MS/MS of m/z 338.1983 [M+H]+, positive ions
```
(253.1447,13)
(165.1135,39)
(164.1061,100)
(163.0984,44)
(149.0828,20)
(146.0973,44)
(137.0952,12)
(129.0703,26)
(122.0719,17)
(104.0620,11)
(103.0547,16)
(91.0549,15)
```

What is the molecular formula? C19H23N5O. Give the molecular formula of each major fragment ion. 165.1135 C8H13N4+; 163.0984 C8H11N4+; 149.0828 C7H9N4+; 146.0973 C10H12N+; 129.0703 C10H9+. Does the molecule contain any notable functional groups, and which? amide, tertiary amine, benzene ring. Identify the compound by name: N-cyclopropyl-2-{3-cyclopropyl-5H,6H,7H,8H-[1,2,4]triazolo[4,3-a]pyrazin-7-yl}-2-phenylacetamide. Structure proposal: O=C(NC1CC1)C(c1ccccc1)N1CCn2c(nnc2C2CC2)C1. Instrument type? Bruker timsTOF Pro 2. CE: 40 eV. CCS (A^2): 181.9.
